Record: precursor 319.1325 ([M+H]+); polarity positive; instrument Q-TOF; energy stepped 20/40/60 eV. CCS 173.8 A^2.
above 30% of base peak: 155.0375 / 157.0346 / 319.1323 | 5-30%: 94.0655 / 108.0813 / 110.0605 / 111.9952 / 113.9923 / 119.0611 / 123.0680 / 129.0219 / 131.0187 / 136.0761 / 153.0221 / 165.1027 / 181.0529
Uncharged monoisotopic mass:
318.1247
Assign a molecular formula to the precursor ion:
C16H20ClN4O+
Fragment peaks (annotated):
155.0375 C7H8ClN2+; 111.9952 C5H3ClN+; 94.0655 C6H8N+
m/z 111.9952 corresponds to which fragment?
C5H3ClN+
Which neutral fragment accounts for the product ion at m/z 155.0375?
C9H12N2O
What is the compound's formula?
C16H19ClN4O
rdbe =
9
Which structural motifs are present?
tertiary amine; aniline nitrogen; pyridine; piperazine; aryl chloride
Proposed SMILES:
Cn1ccc(CN2CCN(c3ccc(Cl)cn3)CC2)cc1=O
